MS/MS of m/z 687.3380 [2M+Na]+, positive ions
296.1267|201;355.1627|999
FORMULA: C18H24N2O4
PRECURSOR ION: C36H48N4NaO8+
FRAGMENTS: 355.1627 C18H24N2NaO4+, 296.1267 C16H19NNaO3+
RDBE: 8
SMILES: CC1(C)COc2c(C(=O)N3CCCC(O)(CC(N)=O)C3)cccc21
NAME: 2-[1-(3,3-dimethyl-2,3-dihydro-1-benzofuran-7-carbonyl)-3-hydroxypiperidin-3-yl]acetamide
INSTRUMENT: Bruker timsTOF Pro 2
COLLISION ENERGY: 60 eV
CCS: 251.7
